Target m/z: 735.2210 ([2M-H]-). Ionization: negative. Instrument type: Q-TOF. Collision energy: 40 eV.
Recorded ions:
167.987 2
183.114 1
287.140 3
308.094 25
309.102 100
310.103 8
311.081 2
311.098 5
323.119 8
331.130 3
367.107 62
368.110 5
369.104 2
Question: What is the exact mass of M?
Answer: 368.1139
Question: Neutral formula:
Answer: C17H21ClN2O5
Question: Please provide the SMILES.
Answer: CCC(=O)N1CCCCC1C(=O)Nc1ccc(OCC(=O)O)c(Cl)c1
